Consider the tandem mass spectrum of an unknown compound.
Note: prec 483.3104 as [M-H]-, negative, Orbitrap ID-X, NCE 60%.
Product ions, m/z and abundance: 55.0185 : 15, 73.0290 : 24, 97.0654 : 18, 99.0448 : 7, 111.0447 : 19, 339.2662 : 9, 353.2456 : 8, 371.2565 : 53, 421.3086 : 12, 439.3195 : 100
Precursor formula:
C30H43O5-
What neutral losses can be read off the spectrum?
CO2 (carbon dioxide) to 439.3195
Identify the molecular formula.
C30H44O5
Structural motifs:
carboxylic acid; ketone; steroid-type tetracycle
Candidate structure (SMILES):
CC(=CCCC(C(=O)O)C1CCC2(C)C3=C(CCC12C)C1(C)CCC(=O)C(C)(C)C1CC3)C(=O)O
Can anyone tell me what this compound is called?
(24E)-3-Oxolanosta-8,24-diene-21,26-dioic acid
